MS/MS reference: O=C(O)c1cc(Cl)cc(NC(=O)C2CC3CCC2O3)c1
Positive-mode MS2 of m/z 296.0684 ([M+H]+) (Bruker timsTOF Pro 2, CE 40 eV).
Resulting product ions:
> 30 %: 77.0391 [C6H5+],79.0549 [C6H7+],81.0342 [C5H5O+],170.0011 [C7H5ClNO2+],197.9956 [C8H5ClNO3+]. 5–30 %: 97.0653 [C6H9O+],99.0002,154.9900 [C7H4ClO2+].
